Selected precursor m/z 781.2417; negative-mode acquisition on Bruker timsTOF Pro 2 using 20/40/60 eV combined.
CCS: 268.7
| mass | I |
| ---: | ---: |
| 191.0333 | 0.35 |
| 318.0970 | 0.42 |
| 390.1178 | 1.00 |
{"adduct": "[2M-H]-", "formula": "C20H22FNO4S", "precursor_ion": "C40H43F2N2O8S2-", "fragments": "390.1178 C20H21FNO4S-; 318.0970 C17H17FNO2S-; 191.0333 C11H8FS-", "name": "3-{1-[4-(4-fluorophenyl)-5-methylthiophen-2-yl]-N-(oxan-4-yl)formamido}propanoic acid", "smiles": "Cc1sc(C(=O)N(CCC(=O)O)C2CCOCC2)cc1-c1ccc(F)cc1"}
